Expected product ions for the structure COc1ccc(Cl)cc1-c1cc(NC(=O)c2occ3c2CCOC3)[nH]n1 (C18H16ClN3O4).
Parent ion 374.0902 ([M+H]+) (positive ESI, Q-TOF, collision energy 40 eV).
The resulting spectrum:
>30%: 235.015 / 250.038 [C11H9ClN3O2+] / 341.058 [C17H12ClN3O3+] / 356.080 [C18H15ClN3O3+]
5-30%: 95.050 [C6H7O+] / 121.029 [C7H5O2+] / 151.039 [C8H7O3+] / 298.075 [C16H13ClN3O+] / 326.070 [C17H13ClN3O2+]
<5%: 152.003 / 215.070 / 283.052 / 284.058 [C15H11ClN3O+] / 285.066 / 313.062 / 374.091 [C18H17ClN3O4+]
Collision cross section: 191.8
